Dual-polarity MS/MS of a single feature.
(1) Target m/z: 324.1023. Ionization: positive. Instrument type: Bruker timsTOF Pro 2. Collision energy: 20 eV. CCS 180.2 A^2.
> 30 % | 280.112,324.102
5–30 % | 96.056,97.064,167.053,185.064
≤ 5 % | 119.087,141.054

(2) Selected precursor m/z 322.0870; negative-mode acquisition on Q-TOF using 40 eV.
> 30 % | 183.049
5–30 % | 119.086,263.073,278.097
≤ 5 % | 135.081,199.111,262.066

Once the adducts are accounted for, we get 323.0950 from 324.1023 as [M+H]+, 323.0943 from 322.0870 as [M-H]-.
{"formula": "C14H17N3O4S", "fragments": "from the [M+H]+ precursor, 280.112 C13H18N3O2S+, 185.064 C9H13O2S+, 167.053 C9H11OS+, 96.056 C4H6N3+", "smiles": "CC(C)c1cccc(S(=O)(=O)Nc2cnn(C)c2C(=O)O)c1", "name": "1-methyl-4-[3-(propan-2-yl)benzenesulfonamido]-1H-pyrazole-5-carboxylic acid"}
